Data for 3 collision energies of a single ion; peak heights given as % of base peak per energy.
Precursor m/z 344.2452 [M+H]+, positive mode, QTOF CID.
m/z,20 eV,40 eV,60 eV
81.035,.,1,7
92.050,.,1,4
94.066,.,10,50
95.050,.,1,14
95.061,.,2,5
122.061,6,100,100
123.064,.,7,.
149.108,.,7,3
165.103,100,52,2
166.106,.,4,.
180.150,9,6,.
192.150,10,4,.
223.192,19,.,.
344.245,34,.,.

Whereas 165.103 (C9H13N2O+) is the most intense fragment under gentle conditions, 122.061 (C7H8NO+) prevails under harsh ones.
Peak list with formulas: 223.192 C12H23N4+, 165.103 C9H13N2O+, 122.061 C7H8NO+, 94.066 C6H8N+. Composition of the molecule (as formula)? C19H29N5O. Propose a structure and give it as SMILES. Cc1ccc(O)c(CN(C)CC2CCCN(C)C2c2ccnn2C)n1.
